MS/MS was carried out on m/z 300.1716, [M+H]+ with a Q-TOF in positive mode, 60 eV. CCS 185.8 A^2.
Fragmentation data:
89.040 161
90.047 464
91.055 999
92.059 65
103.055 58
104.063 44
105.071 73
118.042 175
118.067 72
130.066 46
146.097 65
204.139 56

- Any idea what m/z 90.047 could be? C7H6+
- What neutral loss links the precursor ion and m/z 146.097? C7H10N2O2
- What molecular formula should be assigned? C17H21N3O2
- Determine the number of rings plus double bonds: 9
- Candidate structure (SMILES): n1ccn(Cc2ccc(C(=O)N3CC(C)OC(C)C3)cc2)c1
